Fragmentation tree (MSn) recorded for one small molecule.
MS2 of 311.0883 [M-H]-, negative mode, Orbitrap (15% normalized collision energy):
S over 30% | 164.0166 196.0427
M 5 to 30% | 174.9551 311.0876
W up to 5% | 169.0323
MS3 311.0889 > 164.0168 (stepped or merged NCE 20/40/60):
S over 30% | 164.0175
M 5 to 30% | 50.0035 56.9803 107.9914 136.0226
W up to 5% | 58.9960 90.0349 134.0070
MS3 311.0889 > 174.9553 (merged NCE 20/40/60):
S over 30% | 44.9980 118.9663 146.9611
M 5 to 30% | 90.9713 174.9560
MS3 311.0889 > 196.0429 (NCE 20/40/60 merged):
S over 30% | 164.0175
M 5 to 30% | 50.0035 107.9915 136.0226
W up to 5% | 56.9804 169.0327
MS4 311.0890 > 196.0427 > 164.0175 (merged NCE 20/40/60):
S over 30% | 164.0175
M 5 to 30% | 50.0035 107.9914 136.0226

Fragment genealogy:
C14H19N2O2S2- -(C6H13NOS)-> C8H6NOS-
C14H19N2O2S2- -(C6H18NO2)-> C8HNS2-
C14H19N2O2S2- -(C5H9NS)-> C9H10NO2S- -(CH4O)-> C8H6NOS-
{"formula": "C14H20N2O2S2", "smiles": "c12c(sc(NC(=S)NCCCC)c1C(=O)OC)CCC2"}
